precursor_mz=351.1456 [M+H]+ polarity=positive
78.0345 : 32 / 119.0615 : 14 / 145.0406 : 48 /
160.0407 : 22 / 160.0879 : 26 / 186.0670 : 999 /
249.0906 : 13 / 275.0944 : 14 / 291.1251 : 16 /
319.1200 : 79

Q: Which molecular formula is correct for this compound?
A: C19H18N4O3
Q: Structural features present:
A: ester; amide; methoxy; benzene ring; pyridine; pyrazole
Q: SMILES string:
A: O=C(Nc1cc(C(=O)OC)ccc1C)c1cnn(-c2ccccn2)c1C
Q: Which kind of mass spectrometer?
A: Bruker timsTOF Pro 2
Q: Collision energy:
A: 40 eV
Q: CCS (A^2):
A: 180.6
